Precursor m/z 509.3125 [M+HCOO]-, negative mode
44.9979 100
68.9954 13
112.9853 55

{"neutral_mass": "464.3138", "candidate_formulas": "C28H48OS2 (-0.8 ppm), C27H44O6 (+1.1 ppm), C28H40N4O2 (-1.8 ppm), C22H45ClN4O4 (+2.9 ppm), C20H41FN6O5 (+4.4 ppm); 28 CHNOPSFCl formulas within 5 ppm", "formula": "C27H44O6", "groups": "ketone, alcohol, steroid-type tetracycle", "smiles": "CC(C(O)CCC(C)(C)O)C1CCC2(O)C3=CC(=O)C4CC(O)C(O)CC4(C)C3CCC12C", "reported_from": "Polypodium vulgare, Polypodium virginianum, Rhaponticum carthamoides, Spinacia oleracea and others", "instrument": "Orbitrap ID-X", "collision_energy": "NCE 30"}
